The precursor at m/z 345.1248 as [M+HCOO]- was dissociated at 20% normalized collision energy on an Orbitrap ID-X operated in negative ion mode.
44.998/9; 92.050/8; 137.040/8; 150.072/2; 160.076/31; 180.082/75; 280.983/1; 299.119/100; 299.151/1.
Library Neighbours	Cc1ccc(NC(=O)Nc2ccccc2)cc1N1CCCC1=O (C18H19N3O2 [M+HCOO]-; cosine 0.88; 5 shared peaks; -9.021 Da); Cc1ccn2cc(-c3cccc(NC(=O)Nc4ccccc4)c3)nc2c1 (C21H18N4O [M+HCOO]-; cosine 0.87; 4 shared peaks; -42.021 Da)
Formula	C17H17FN2O2
Rdbe	10
Smiles	O=C(Nc1ccccc1)N1CCOC(c2ccc(F)cc2)C1
